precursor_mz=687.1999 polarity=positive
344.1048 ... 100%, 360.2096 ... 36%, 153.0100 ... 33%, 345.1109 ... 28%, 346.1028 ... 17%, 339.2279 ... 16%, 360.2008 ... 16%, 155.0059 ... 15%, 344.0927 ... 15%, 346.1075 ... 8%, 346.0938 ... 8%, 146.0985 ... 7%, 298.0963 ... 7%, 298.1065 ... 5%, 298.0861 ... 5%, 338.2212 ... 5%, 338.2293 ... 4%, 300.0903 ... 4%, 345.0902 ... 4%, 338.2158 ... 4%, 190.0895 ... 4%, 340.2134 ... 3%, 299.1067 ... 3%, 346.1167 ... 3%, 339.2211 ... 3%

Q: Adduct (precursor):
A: [2M+H]+
Q: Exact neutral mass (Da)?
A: 343.0975
Q: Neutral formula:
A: C19H18ClNO3
Q: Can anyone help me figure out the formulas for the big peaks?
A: 344.1048 C19H19ClNO3+; 153.0100 C8H6ClO+
Q: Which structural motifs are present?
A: carboxylic acid; amide; benzene ring; pyrrolidine; aryl chloride
Q: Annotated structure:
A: Cc1ccc(C(=O)N2CCC(C(=O)O)(c3ccccc3)C2)cc1Cl
Q: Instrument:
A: Bruker timsTOF Pro 2
Q: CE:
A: 20/40/60 eV combined
Q: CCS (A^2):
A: 263.9
